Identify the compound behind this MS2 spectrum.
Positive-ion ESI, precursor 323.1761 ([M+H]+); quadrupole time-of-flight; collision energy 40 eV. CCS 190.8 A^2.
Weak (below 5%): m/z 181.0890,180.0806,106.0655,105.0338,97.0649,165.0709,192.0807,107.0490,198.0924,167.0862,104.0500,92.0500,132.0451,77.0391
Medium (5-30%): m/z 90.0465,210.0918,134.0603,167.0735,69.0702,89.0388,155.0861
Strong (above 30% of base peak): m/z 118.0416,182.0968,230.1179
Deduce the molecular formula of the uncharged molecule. C20H22N2O2. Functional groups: amide; benzene ring. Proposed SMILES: O=C(Nc1ccccc1)c1ccc(CNC(=O)C2CCCC2)cc1.
